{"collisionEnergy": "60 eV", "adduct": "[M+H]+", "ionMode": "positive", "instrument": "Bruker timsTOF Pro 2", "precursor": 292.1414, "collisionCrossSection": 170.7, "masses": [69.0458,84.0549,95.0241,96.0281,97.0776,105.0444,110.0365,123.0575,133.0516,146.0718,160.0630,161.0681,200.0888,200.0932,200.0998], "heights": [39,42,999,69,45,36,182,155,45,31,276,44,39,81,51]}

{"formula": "C13H17N5O3", "smiles": "CCn1cc(C(=O)Nc2ccn(C(C)(C)C(=O)O)n2)cn1", "name": "2-[3-(1-ethyl-1H-pyrazole-4-amido)-1H-pyrazol-1-yl]-2-methylpropanoic acid"}
